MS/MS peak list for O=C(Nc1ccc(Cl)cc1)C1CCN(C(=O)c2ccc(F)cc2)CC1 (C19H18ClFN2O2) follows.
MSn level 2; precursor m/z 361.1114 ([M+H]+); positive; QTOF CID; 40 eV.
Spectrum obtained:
#mass	intensity	assignment
95.0298	146	C6H4F+
123.0250	999	C7H4FO+
206.0971	44	C12H13FNO+
Collision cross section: 188.8
